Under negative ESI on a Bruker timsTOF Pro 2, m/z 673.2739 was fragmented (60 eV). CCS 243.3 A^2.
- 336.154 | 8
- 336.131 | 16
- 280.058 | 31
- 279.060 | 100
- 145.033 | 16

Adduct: [2M-H]-
Formula: C17H18F3N3O
Groups: amide, benzene ring, pyrimidine, trifluoromethyl
Smiles: CC(C)(C)C(NC(=O)c1cncnc1)c1cccc(C(F)(F)F)c1
